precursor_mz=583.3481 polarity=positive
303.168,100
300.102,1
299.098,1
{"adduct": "[2M+Na]+", "formula": "C15H24N2O3", "fragments": "303.168 C15H24N2NaO3+", "instrument": "Bruker timsTOF Pro 2", "collision_energy": "20/40/60 eV combined", "ccs": "245.1"}
